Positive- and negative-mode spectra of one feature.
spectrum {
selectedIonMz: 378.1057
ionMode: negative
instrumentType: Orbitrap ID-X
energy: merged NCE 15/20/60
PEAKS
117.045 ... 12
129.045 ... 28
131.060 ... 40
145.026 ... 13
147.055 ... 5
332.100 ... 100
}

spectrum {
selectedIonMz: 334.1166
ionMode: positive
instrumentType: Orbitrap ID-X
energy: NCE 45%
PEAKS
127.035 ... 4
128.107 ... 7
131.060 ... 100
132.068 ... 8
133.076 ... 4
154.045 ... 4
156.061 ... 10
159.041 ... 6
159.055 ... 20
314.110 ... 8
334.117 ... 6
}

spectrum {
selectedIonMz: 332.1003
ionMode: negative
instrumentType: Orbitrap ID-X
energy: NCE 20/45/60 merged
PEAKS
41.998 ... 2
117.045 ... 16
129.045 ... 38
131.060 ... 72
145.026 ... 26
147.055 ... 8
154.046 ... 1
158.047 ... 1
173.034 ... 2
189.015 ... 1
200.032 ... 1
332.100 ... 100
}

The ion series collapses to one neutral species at 333.1075 from 378.1057 as [M+HCOO]-, 333.1093 from 334.1166 as [M+H]+, 333.1076 from 332.1003 as [M-H]-.
Question: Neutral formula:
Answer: C17H14F3N3O
Question: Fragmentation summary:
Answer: from the [M-H]- precursor, 145.026 C7H4F3-, 131.060 C8H7N2-, 129.045 C8H5N2-, 117.045 C7H5N2-
Question: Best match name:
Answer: 2-{1H-PYRROLO[2,3-B]PYRIDIN-3-YL}-N-{[4-(TRIFLUOROMETHYL)PHENYL]METHYL}ACETAMIDE
Question: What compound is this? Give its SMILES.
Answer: N(Cc1ccc(C(F)(F)F)cc1)C(=O)Cc1c[nH]c2ncccc12
